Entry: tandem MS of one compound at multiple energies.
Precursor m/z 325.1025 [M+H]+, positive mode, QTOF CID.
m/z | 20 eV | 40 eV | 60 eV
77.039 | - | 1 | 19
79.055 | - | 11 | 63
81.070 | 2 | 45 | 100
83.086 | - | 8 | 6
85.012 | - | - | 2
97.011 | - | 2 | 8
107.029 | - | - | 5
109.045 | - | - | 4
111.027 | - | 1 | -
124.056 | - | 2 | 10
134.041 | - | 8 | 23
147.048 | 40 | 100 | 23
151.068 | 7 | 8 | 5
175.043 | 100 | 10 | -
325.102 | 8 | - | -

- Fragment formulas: 147.048 C6H11O2S+, 81.070 C6H9+
- State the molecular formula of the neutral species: C15H17FN2O3S
- Candidate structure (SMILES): Cc1ccc(F)cc1-c1noc(CC2CCCS(=O)(=O)C2)n1
